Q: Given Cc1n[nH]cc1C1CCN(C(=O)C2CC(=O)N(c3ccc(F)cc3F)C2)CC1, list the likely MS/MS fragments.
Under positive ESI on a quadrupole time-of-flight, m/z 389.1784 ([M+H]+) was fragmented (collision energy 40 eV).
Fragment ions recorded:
# Major, over 30%
142.0471, 248.1395
# Moderate, 5 to 30%
220.1448, 166.1345, 202.1343, 135.0925, 149.1077, 121.0766, 196.0571
# Minor, up to 5%
84.0810, 164.1184, 138.0921, 114.0553, 95.0299, 96.0450, 109.0765
CCS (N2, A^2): 184.4
